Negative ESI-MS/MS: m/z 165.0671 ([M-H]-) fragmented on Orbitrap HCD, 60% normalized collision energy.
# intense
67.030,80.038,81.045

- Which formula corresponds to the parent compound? C8H10N2O2
- What's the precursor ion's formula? C8H9N2O2-
- Identify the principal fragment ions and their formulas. 81.045 C4H5N2-, 80.038 C4H4N2-, 67.030 C3H3N2-
- SMILES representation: O=C(O)C1CCn2cncc2C1
